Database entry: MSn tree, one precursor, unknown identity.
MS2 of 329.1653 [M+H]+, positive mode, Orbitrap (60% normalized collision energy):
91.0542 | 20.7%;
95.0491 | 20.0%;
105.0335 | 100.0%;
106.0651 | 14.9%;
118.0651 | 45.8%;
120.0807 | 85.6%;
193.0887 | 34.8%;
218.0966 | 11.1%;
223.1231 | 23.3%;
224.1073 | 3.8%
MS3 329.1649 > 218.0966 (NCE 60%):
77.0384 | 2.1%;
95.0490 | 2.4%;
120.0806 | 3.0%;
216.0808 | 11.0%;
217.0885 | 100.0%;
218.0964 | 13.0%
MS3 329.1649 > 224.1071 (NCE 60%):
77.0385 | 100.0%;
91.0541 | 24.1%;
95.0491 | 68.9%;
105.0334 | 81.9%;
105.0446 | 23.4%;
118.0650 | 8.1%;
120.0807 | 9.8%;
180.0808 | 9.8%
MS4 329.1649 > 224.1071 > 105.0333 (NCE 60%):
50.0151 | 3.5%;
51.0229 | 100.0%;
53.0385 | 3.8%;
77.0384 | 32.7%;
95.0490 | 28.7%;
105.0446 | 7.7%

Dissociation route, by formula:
C22H21N2O+ -(C6H9NO)-> C16H12N+
C22H21N2O+ -(C7H7N)-> C15H14NO+ -(C8H9N)-> C7H5O+
- What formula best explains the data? C22H20N2O
- Tentative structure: O=C(c1ccccc1)C1N(c2ccccc2)CCN1c1ccccc1
